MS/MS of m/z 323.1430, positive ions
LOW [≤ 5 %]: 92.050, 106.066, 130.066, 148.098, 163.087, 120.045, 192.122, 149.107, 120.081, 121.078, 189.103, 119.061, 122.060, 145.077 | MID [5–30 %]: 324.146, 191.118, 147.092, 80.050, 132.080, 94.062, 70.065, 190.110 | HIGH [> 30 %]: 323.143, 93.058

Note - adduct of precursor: [M+H]+. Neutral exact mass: 322.1351. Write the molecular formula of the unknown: C16H22N2O3S. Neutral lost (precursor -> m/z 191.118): C5H8O2S. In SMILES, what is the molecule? c1cnccc1C1CCCN1C(=O)CS(=O)(=O)C1CCCC1. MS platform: Bruker timsTOF Pro 2. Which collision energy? stepped 20/40/60 eV. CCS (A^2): 176.2.
